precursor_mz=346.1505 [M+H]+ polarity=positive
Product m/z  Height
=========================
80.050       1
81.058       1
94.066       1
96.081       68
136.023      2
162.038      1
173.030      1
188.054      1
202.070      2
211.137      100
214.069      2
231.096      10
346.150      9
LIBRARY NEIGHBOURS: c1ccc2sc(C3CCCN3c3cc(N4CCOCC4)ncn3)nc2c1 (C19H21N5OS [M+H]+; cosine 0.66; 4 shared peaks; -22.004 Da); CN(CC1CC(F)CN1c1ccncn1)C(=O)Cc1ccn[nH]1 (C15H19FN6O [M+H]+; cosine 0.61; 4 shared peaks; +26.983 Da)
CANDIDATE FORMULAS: C12H23F3N3O3P (+0.9 ppm), C17H20FN5S (+2.5 ppm), C15H30Cl2FNS (-8.1 ppm), C16H19F4N3O (-9.3 ppm), C19H23NO3S (+9.7 ppm); 54 CHNOPSFCl formulas within 10 ppm
FORMULA: C17H20FN5S
PRECURSOR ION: C17H21FN5S+
FRAGMENTS: 231.096 C13H15N2S+; 211.137 C10H16FN4+; 96.081 C6H10N+
SMILES: FCCn1ncnc1CN1CCCCC1c1nc2ccccc2s1
INSTRUMENT: Bruker timsTOF Pro 2
COLLISION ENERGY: stepped 20/40/60 eV
CCS: 176.9
